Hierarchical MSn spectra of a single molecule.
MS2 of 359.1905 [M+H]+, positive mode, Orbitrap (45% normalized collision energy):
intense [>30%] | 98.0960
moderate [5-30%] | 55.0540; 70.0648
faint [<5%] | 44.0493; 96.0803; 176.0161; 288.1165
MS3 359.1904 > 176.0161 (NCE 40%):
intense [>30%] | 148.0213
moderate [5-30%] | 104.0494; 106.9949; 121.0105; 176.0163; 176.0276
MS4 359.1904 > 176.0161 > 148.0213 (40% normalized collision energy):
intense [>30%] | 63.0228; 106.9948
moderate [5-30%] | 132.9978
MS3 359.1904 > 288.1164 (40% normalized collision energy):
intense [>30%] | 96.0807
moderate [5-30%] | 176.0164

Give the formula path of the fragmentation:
C19H27N4OS+ -(C10H21N3)-> C9H6NOS+ -(CO)-> C8H6NS+
C19H27N4OS+ -(C4H9N)-> C15H18N3OS+
{"formula": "C19H26N4OS", "smiles": "Cc1nc2ccc(C(=O)NC3CCN(C4CCN(C)CC4)C3)cc2s1"}
